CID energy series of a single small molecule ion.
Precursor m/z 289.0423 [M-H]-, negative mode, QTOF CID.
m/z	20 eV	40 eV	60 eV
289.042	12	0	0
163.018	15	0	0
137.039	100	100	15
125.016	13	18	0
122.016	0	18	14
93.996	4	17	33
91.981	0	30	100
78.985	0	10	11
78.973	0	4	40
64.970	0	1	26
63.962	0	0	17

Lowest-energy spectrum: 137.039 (C3H9N2O2S-) on top. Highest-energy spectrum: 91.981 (CH2NO2S-) on top.
Interpreted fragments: 163.018 C4H7N2O3S-, 137.039 C3H9N2O2S-, 125.016 C7H6Cl-, 93.996 CH4NO2S-, 91.981 CH2NO2S-, 78.985 CH3O2S-, 78.973 HNO2S-, 64.970 HO2S-. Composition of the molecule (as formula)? C11H15ClN2O3S. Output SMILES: CS(=O)(=O)NCCNC(=O)Cc1ccccc1Cl.
